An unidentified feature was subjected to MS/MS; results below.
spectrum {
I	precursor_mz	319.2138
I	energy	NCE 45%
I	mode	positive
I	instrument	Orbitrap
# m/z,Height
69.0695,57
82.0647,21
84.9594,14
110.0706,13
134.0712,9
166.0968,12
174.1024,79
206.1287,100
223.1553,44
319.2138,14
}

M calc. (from [M+H]+): 319.2138 - 1.0073 = 318.2065 Da
6 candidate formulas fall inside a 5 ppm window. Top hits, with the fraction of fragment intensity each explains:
C14H27FN4O3 -0.6 ppm, 67%
C10H26N10S +0.8 ppm, 26%
C15H31N2O3P -2.2 ppm, 64%
C16H31ClN2O2 -2.8 ppm, 35%
C17H26N4O2 +3.0 ppm, 96%
Top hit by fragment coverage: C17H26N4O2 [+3.0 ppm, RDBE 7]
Subformula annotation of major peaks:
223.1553 C11H19N4O+, loss of C6H8O
206.1287 C11H16N3O+, loss of C6H11NO
174.1024 C10H12N3+, loss of C7H15NO2
166.0968 C8H12N3O+, loss of C9H15NO
110.0706 C5H8N3+, loss of C12H19NO2
82.0647 C5H8N+, loss of C12H19N3O2
69.0695 C5H9+, loss of C12H18N4O2
Annotated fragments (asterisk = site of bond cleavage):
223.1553 *NCC1CC(OC)CN1c1cc(C)ncn1
206.1287 *CC1CC(OC)CN1c1cc(C)ncn1
174.1024 *CC1CC(*)CN1c1cc(C)ncn1
166.0968 *C(CN(*)c1cc(C)ncn1)OC
ID: COC1CC(CNC(=O)C2CCCC2)N(c2cc(C)ncn2)C1  FORMULA: C17H26N4O2
